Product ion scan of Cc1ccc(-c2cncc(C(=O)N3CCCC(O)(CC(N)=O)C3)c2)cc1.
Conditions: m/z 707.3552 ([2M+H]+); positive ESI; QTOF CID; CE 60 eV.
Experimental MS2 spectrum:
**Major (30-100%)** 196.075
**Moderate (5-30%)** 319.145	336.170
Collision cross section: 267.2
